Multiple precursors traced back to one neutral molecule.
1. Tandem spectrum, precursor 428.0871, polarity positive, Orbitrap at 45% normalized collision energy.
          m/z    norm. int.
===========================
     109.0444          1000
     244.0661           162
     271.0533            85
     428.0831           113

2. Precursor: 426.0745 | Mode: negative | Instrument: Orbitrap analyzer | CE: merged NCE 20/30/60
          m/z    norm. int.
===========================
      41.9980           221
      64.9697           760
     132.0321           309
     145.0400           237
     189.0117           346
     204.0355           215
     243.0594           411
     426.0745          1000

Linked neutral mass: 427.0798 from 428.0871 as [M+H]+; 427.0818 from 426.0745 as [M-H]-
formula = C21H15F2N3O3S
fragments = from the [M+H]+ precursor, 109.0444 C7H6F+
smiles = n1oc(-c2ccccc2S(=O)(=O)NCc2ccc(F)cc2)nc1-c1ccc(F)cc1
name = 2-[3-(4-FLUOROPHENYL)-1,2,4-OXADIAZOL-5-YL]-N-[(4-FLUOROPHENYL)METHYL]BENZENE-1-SULFONAMIDE
